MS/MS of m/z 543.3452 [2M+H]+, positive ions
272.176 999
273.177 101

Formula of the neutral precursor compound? C16H21N3O. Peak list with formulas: 272.176 C16H22N3O+. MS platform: Bruker timsTOF Pro 2. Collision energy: 20 eV. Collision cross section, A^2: 234.7.
